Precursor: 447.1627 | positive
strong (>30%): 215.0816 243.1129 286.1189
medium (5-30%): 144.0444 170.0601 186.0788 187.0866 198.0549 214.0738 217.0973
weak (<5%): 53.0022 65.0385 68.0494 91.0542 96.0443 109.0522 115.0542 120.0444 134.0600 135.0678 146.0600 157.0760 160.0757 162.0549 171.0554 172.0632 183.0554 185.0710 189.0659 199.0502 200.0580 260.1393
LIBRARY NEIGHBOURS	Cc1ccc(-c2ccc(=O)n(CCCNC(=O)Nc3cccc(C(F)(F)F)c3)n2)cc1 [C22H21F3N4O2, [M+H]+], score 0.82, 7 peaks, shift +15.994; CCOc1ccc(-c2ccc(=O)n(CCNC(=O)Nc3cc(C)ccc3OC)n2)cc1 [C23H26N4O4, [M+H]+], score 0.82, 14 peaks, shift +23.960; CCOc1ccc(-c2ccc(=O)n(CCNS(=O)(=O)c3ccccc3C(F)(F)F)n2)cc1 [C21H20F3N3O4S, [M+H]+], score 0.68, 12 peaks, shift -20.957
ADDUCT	[M+H]+
FORMULA	C22H21F3N4O3
SMILES	CCOc1ccc(-c2ccc(=O)n(CCNC(=O)Nc3ccc(C(F)(F)F)cc3)n2)cc1
INSTRUMENT	Orbitrap ID-X, MSn scans merged into one pseudo-MS2
COLLISION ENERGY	merged NCE 15/20/40/60
